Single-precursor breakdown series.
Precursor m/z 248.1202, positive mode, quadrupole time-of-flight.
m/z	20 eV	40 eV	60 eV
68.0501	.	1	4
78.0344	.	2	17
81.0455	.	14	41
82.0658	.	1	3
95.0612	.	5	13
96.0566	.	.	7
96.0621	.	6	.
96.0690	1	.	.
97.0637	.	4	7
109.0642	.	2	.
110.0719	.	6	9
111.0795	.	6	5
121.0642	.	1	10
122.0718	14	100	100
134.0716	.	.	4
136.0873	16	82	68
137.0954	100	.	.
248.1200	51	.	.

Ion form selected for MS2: [M+H]+
What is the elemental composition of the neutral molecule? C13H14FN3O
What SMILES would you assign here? Cn1c(COc2cccc(F)c2)nnc1C1CC1
Q: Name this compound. 3-cyclopropyl-5-[(3-fluorophenoxy)methyl]-4-methyl-4H-1,2,4-triazole
